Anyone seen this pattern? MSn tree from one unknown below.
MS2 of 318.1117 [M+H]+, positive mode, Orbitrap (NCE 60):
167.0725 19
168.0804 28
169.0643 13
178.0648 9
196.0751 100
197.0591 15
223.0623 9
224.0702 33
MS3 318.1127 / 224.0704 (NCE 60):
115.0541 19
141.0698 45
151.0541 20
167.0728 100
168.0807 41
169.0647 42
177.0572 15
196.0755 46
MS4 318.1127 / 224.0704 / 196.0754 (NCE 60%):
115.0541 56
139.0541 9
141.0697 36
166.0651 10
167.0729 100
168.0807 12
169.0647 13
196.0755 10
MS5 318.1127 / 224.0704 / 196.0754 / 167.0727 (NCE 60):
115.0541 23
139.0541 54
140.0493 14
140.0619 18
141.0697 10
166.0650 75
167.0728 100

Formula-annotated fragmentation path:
C20H16NO3+, minus C6H6O gives C14H10NO2+, minus CO gives C13H10NO+, minus CHO gives C12H9N+
So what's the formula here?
C20H15NO3
What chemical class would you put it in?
Indolines
Report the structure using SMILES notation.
O=C1Nc2ccccc2C1(c1ccc(O)cc1)c1ccc(O)cc1
Identify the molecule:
Oxyphenisatin
